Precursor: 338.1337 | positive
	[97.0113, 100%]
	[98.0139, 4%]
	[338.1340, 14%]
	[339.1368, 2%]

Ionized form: [M+H]+. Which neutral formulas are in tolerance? C16H20FN3O2S (+1.2 ppm), C11H15N9O4 (+5.1 ppm), C16H23N3OS2 (-5.4 ppm), C8H21F2N5O5S (+9.7 ppm); 58 CHNOPSFCl formulas within 10 ppm. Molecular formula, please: C16H20FN3O2S. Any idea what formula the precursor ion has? C16H21FN3O2S+. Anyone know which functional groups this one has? amide, tertiary amine, pyrrolidine, thiophene. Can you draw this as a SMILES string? Cc1noc(C)c1C(=O)NCC1CC(F)CN1Cc1cccs1. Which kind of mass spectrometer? Bruker timsTOF Pro 2. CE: stepped 20/40/60 eV. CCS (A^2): 176.0.
